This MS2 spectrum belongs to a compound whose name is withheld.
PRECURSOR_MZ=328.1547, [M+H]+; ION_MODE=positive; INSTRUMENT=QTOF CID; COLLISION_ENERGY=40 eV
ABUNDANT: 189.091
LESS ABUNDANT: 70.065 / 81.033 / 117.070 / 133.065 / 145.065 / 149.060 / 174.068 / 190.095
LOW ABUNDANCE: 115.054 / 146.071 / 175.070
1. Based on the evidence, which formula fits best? C19H21NO4
2. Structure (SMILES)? O=C(CCc1ccco1)N1CCCC1c1ccc2c(c1)OCCO2
